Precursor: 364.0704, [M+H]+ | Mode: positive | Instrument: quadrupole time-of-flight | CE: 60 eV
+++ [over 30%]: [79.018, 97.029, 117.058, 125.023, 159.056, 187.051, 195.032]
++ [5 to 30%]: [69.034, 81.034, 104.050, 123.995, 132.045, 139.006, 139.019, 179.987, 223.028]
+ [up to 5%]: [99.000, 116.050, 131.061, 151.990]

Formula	C16H14ClN3O5
Rdbe	11
Smiles	C(=O)(O)c1ccc(CNC(=O)c2ccc(Cl)c(N3CCNC3=O)c2)o1
